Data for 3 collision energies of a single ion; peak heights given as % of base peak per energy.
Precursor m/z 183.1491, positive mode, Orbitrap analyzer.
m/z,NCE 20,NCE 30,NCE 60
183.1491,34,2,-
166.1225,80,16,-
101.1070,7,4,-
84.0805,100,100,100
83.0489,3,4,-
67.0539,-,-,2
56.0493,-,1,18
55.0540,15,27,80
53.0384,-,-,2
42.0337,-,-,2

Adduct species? [M+H]+. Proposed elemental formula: C10H18N2O. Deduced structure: C1CC(C(=O)N2CCCC(N)C2)C1.
